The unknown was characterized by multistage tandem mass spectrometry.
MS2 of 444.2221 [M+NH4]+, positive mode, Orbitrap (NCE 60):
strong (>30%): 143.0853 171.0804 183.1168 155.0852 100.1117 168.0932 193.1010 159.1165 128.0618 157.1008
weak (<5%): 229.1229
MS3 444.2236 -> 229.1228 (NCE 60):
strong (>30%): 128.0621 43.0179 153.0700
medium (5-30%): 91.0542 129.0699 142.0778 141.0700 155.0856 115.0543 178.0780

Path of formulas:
C21H34NO9+ -(C6H17NO7)-> C15H17O2+
{"formula": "C21H30O9", "smiles": "C=C1C(=O)OC2C1CCC(C)(O)C1CC(OC3OC(CO)C(O)C(O)C3O)C(=C)C21", "reported_from": "Ixeris repens, Taraxacum platycarpum and others"}
